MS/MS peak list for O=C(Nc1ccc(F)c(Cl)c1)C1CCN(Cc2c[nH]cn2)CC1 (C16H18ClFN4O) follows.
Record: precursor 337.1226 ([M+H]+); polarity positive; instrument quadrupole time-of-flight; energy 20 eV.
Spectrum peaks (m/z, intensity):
81.045 68 C4H5N2+
91.054 21
112.076 188 C6H10NO+
192.114 442 C10H14N3O+
203.119 208 C12H15N2O+
257.086 575 C12H15ClFN2O+
337.123 999 C16H19ClFN4O+
